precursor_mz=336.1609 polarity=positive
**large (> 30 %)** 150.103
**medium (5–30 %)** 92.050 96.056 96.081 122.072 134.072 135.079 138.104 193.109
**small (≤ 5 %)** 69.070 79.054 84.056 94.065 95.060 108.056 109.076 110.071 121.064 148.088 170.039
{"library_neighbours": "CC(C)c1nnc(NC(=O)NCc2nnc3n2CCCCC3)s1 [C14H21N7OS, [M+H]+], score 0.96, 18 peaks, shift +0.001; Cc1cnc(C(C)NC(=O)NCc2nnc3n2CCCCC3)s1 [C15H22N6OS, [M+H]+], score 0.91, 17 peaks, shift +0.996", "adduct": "[M+H]+", "candidate_formulas": "C14H27ClN3O2P (+2.0 ppm), C14H21N7OS (+2.4 ppm), C16H27F2NS2 (-5.0 ppm), C11H19F2N7O3 (+5.6 ppm), C16H30ClNS2 (+8.4 ppm); 41 CHNOPSFCl formulas within 10 ppm", "formula": "C14H21N7OS", "precursor_ion": "C14H22N7OS+", "fragments": "193.109 C9H13N4O+; 150.103 C8H12N3+; 138.104 C7H12N3+; 122.072 C6H8N3+; 96.056 C4H6N3+", "rdbe": "8", "smiles": "CCCc1nnc(NC(=O)NCc2nnc3n2CCCCC3)s1", "instrument": "Bruker timsTOF Pro 2", "collision_energy": "60 eV", "ccs": "185.6"}
